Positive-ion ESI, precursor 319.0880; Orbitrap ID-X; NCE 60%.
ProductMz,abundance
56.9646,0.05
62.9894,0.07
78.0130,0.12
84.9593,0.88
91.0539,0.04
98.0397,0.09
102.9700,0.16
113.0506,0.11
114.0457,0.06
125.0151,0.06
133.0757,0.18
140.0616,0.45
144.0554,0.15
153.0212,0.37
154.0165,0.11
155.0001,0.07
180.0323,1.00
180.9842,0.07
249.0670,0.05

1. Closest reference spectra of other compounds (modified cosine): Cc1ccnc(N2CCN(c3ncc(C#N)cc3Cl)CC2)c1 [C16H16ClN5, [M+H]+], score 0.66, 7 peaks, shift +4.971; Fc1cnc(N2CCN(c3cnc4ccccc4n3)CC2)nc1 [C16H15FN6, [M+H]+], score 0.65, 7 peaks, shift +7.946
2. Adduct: [M+H]+
3. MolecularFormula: C14H12ClFN6
4. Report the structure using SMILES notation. Clc1cc(C#N)cnc1N1CCN(c2ncc(F)cn2)CC1
